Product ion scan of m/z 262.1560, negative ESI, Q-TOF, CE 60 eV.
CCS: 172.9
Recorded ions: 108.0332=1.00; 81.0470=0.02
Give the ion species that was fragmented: [M-H]-. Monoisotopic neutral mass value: 263.1634. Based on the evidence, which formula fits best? C14H21N3O2. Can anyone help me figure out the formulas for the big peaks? 108.0332 C5H4N2O-. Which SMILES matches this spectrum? CCn1cc(NC(=O)NC2CCCCC2)ccc1=O. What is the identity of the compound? 1-cyclohexyl-3-(1-ethyl-6-oxo-1,6-dihydropyridin-3-yl)urea.
